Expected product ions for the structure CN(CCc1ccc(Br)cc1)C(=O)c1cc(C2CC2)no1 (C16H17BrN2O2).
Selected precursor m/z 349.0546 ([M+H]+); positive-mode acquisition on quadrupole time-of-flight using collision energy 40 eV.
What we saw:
78.047 (5, C6H6+), 103.055 (10, C8H7+), 104.062 (100, C8H8+), 108.045 (3, C6H6NO+), 182.981 (49, C8H8Br+)
Collision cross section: 168.4
